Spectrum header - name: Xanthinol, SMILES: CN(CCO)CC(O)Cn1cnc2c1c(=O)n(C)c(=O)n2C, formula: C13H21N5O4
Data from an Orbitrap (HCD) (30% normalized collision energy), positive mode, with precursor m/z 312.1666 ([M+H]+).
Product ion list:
strong (>30%): 114.091 [C6H12NO+] 132.102 [C6H14NO2+] 219.088 [C10H11N4O2+] 237.098 [C10H13N4O3+] 312.167 [C13H22N5O4+]
medium (5-30%): 88.076 [C4H10NO+] 198.087 294.156 [C13H20N5O3+]
